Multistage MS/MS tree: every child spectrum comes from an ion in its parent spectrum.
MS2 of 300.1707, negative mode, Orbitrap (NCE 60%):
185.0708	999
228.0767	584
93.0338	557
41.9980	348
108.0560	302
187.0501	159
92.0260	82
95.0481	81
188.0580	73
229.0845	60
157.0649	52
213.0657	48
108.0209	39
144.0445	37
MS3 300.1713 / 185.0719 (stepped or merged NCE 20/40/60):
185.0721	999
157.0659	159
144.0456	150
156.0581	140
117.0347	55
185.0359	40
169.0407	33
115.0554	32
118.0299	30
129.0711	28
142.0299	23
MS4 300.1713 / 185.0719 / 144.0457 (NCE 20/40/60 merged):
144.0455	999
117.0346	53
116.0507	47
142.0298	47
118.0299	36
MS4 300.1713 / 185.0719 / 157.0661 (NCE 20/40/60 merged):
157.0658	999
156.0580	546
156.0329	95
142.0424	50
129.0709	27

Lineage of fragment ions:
C17H22N3O2-, minus C6H13NO gives C11H9N2O-, minus C2H3N gives C9H6NO-
C17H22N3O2-, minus C6H13NO gives C11H9N2O-, minus N2 gives C11H9O-
Adduct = [M-H]-
Formula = C17H23N3O2
Smiles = CCCCCOc1ccc(C(=O)Nc2cc(C)nn2C)cc1
Name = N-(1,3-dimethyl-1H-pyrazol-5-yl)-4-(pentyloxy)benzamide
